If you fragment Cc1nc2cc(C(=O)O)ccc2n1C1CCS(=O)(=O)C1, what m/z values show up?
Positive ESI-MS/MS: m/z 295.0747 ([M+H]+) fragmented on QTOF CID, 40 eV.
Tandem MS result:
#1 92.0500; 10
#2 131.0611; 9
#3 133.0767; 23
#4 159.0565; 9
#5 177.0669; 100
#6 203.0824; 19
#7 295.0757; 7
